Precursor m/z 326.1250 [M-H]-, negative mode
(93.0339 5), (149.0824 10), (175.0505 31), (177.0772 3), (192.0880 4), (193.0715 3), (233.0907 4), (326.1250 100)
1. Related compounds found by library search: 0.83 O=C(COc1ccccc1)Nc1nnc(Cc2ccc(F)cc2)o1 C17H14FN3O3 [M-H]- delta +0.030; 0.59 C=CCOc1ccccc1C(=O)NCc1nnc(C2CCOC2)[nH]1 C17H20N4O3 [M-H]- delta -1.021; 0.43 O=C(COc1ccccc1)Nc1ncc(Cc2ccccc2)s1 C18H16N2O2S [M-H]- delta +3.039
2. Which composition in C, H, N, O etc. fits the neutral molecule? C16H17N5O3
3. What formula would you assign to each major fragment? 233.0907 C10H11N5O2-; 149.0824 C7H9N4-; 93.0339 C6H5O-
4. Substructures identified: amide; benzene ring; pyrazole
5. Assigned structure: O=C(COc1ccccc1)Nc1nnc(-c2ccnn2C(C)C)o1
6. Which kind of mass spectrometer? Orbitrap ID-X
7. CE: NCE 20%
